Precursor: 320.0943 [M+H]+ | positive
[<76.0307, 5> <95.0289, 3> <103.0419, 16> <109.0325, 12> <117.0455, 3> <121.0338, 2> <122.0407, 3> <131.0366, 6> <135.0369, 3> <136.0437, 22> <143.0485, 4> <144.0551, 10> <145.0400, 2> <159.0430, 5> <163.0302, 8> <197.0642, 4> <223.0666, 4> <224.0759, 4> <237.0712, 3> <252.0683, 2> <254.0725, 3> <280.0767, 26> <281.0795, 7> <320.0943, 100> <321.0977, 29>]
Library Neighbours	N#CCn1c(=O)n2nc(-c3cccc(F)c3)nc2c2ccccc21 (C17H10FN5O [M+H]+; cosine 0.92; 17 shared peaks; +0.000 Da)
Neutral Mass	319.0869
Candidate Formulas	C17H10FN5O (+0.3 ppm), C9H12ClF2N9 (-0.6 ppm), C9H22NO7PS (+4.9 ppm), C8H18FN3O7S (+6.5 ppm), C11H15ClFN5O3 (+7.1 ppm); 57 CHNOPSFCl formulas within 10 ppm
Formula	C17H10FN5O
Fragments	280.0767 C15H9FN4O+, 95.0289 C6H4F+
Smiles	N#CCn1c(=O)n2nc(-c3ccc(F)cc3)nc2c2ccccc21
Instrument	Bruker timsTOF Pro 2
Collision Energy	20/40/60 eV combined
Ccs	174.4
